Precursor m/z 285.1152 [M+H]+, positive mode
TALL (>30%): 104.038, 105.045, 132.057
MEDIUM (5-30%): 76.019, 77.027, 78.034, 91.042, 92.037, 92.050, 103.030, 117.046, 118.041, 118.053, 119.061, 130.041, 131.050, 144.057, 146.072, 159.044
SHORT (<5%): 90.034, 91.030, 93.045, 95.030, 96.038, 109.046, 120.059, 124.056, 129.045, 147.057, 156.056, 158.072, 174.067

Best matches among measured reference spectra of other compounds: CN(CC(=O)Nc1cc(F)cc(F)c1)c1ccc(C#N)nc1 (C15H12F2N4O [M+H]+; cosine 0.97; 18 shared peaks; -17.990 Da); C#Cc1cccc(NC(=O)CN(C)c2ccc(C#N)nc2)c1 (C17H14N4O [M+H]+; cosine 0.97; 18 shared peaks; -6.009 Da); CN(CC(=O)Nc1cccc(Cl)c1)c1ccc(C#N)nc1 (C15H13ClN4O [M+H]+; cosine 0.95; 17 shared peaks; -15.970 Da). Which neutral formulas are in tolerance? C15H13FN4O (+2.1 ppm), C15H16N4S (-5.8 ppm), C9H15F3N4O3 (-6.0 ppm); 31 CHNOPSFCl formulas within 10 ppm. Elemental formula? C15H13FN4O. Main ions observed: 174.067 C9H8N3O+; 159.044 C8H5N3O+; 129.045 C8H5N2+; 109.046 C7H6F+; 78.034 C5H4N+. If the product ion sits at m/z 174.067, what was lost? C6H6FN. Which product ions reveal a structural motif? 109.046 = fluorobenzyl. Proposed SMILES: N#Cc1ccc(N(C)CC(=O)Nc2cccc(F)c2)cn1. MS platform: Bruker timsTOF Pro 2. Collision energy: 60 eV. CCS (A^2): 173.3.
